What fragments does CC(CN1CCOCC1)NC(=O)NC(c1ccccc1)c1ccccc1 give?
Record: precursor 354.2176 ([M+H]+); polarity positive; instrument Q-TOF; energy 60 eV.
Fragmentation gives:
167.086:999[C13H11+] 165.070:936[C13H9+] 152.062:967 151.055:78 141.070:45 128.107:233[C7H14NO+] 128.063:35 84.081:35[C5H10N+]
CCS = 189.5
